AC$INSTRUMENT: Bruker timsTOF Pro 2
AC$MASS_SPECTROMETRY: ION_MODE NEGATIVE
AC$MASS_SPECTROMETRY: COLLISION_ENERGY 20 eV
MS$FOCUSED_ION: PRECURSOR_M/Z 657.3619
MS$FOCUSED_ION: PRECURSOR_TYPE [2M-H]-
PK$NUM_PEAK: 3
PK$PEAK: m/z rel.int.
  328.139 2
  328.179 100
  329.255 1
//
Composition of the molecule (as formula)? C17H23N5O2. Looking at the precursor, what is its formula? C34H45N10O4-. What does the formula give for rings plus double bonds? 9.
